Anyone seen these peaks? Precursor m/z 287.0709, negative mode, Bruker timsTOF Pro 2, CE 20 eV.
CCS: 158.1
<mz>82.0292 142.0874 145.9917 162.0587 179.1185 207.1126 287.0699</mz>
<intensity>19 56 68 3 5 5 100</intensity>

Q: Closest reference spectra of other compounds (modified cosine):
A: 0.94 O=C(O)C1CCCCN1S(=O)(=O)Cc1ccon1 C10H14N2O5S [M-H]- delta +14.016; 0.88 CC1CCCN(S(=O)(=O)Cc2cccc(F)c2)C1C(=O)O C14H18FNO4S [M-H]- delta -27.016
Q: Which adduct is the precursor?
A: [M-H]-
Q: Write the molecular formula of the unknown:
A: C11H16N2O5S
Q: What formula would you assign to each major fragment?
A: 145.9917 C4H4NO3S-; 142.0874 C7H12NO2-; 82.0292 C4H4NO-
Q: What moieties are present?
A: carboxylic acid, sulfonamide, piperidine
Q: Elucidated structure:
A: O=C(O)C1C(C)CCCN1S(=O)(=O)Cc1ccon1
